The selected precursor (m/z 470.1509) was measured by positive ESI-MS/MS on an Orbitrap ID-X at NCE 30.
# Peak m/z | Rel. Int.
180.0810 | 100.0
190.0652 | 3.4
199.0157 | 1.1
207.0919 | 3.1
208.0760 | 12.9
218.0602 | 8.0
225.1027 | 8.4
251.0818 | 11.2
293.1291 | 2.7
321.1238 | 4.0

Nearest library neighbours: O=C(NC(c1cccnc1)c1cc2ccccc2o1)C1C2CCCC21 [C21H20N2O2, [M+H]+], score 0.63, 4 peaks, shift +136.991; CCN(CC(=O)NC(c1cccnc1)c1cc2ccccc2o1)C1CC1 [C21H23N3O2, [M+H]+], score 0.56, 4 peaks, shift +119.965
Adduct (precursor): [M+H]+
Neutral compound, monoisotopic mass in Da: 469.1425
Candidate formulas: C20H25F5NO4P (-1.1 ppm), C17H26F2N3O8P (+2.3 ppm), C22H20F5N3O3 (+2.4 ppm), C19H25Cl2F4N5 (+2.8 ppm), C21H25ClFN3O6 (+4.3 ppm); 152 CHNOPSFCl formulas within 5 ppm
Molecular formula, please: C22H20F5N3O3
rdbe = 12
What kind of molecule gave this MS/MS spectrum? Organoheterocyclic compounds > Benzazepines > Dibenzazepines
Resolved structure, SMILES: CC(C)(C(=O)NCC(F)(F)C(F)(F)F)C(=O)NC1C(=O)Nc2ccccc2-c2ccccc21
